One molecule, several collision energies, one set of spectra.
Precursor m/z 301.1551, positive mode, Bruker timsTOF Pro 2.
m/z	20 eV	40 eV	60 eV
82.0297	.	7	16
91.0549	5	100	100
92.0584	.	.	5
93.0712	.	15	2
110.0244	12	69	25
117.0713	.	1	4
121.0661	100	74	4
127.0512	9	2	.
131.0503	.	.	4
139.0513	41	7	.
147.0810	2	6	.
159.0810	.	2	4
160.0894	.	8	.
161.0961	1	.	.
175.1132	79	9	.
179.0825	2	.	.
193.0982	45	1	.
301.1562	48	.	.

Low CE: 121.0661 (C8H9O+) most intense. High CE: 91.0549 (C7H7+) most intense.
Adduct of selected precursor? [M+H]+
Give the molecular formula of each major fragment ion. 193.0982 C10H13N2O2+; 175.1132 C12H15O+; 139.0513 C6H7N2O2+; 121.0661 C8H9O+; 110.0244 C5H4NO2+; 93.0712 C7H9+; 91.0549 C7H7+; 82.0297 C4H4NO+
Formula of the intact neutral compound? C17H20N2O3
Proposed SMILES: COc1ccccc1CC1CCCN1C(=O)c1cc(C)no1
